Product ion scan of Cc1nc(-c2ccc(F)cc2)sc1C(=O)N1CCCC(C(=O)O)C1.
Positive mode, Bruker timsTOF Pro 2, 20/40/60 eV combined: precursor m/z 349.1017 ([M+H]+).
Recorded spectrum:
70.9955 | 4
84.0807 | 5 = C5H10N+
122.0406 | 15
128.0702 | 2 = C6H10NO2+
139.0015 | 32
192.0281 | 16 = C10H7FNS+
220.0230 | 38 = C11H7FNOS+
349.1025 | 100 = C17H18FN2O3S+
CCS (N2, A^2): 180.8
